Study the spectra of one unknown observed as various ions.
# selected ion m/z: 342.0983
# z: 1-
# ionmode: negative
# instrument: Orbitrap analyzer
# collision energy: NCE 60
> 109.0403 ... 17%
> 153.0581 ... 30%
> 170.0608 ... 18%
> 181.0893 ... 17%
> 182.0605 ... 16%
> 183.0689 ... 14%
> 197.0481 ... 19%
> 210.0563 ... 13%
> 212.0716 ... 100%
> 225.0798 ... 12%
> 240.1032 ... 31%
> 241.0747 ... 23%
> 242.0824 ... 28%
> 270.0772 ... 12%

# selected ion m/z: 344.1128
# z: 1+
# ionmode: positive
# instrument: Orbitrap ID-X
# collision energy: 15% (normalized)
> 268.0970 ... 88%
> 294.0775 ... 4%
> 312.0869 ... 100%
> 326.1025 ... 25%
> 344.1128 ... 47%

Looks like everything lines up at 343.1056 from 342.0983 as [M-H]-, 343.1055 from 344.1128 as [M+H]+ neutral.
formula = C18H17NO6
fragments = from the [M-H]- precursor, 242.0824 C14H12NO3-; 241.0747 C14H11NO3-; 240.1032 C15H14NO2-; 212.0716 C13H10NO2-; 197.0481 C12H7NO2-
smiles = COC(=O)c1cc(-c2cc3c(cc2C(=O)O)OCO3)n2c1CCCC2
name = 6-(1-(Methoxycarbonyl)-5,6,7,8-tetrahydroindolizin-3-yl)benzo[d][1,3]dioxole-5-carboxylic acid
